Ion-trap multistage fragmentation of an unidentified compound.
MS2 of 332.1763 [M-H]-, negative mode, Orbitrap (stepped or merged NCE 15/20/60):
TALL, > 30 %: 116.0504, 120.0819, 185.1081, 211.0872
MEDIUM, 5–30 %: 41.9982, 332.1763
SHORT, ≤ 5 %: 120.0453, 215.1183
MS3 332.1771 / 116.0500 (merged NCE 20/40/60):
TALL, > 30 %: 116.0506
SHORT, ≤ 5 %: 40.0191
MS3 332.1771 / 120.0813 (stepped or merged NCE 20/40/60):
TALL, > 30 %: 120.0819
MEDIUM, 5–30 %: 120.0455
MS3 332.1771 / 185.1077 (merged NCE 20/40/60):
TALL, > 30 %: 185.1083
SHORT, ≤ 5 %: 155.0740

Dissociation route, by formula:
C21H22N3O-, minus C13H16N2O gives C8H6N-
C21H22N3O-, minus C13H12N2O gives C8H10N-
C21H22N3O-, minus C9H9NO gives C12H13N2-
{"formula": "C21H23N3O", "smiles": "CCc1ccc(NC(=O)N2CCCC2C(C#N)c2ccccc2)cc1"}
